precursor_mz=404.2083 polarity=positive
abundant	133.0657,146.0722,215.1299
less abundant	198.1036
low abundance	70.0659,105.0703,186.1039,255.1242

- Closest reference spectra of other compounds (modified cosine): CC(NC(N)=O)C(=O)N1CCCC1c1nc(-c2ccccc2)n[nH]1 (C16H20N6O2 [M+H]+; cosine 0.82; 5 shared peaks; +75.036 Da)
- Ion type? [M+H]+
- Possible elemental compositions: C23H25N5O2 (+0.5 ppm), C16H30FN7S2 (+5.5 ppm), C21H35Cl2NO2 (-8.6 ppm), C20H26F5N3 (-9.1 ppm); 78 CHNOPSFCl formulas within 10 ppm
- Provide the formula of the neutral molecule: C23H25N5O2
- Elemental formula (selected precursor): C23H26N5O2+
- MS2 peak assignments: 215.1299 C12H15N4+, 198.1036 C12H12N3+, 146.0722 C8H8N3+, 133.0657 C9H9O+, 105.0703 C8H9+, 70.0659 C4H8N+
- Are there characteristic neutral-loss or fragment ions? 70.0659 = pyrrolinium (proline/pyrrolidine immonium)
- RDB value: 14
- Top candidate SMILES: Cc1cc(C)cc(C(=O)NCC(=O)N2CCCC2c2nc(-c3ccccc3)n[nH]2)c1
- MS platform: Bruker timsTOF Pro 2
- Which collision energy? 40 eV
- Collision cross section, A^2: 196.8
